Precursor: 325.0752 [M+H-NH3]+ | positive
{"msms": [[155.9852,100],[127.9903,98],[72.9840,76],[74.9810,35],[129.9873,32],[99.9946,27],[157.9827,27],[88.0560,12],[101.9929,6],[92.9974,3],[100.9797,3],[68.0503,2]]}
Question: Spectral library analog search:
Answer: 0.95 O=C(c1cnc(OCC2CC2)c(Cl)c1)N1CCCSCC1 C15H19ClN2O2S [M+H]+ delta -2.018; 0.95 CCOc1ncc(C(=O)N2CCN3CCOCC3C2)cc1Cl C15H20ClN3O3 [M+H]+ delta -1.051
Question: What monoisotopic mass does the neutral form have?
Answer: 341.0942
Question: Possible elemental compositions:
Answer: C15H17ClFN3O3 (+0.7 ppm), C13H22ClFNO4P (-4.2 ppm), C8H14ClF2N9O2 (+5.2 ppm), C9H20N5O5PS (+6.4 ppm), C11H12F5N5O2 (+9.8 ppm); 77 CHNOPSFCl formulas within 10 ppm
Question: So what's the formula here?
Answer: C15H17ClFN3O3
Question: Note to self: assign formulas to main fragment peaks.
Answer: 155.9852 C6H3ClNO2+; 127.9903 C5H3ClNO+; 99.9946 C4H3ClN+
Question: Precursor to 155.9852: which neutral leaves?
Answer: C9H12FNO
Question: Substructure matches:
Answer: amide; pyridine; pyrrolidine; aryl chloride
Question: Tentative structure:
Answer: O=C(N)C1CC(F)CN1C(=O)c1cnc(OCC2CC2)c(Cl)c1
Question: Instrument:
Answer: Bruker timsTOF Pro 2
Question: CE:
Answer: 60 eV
Question: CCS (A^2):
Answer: 174.8
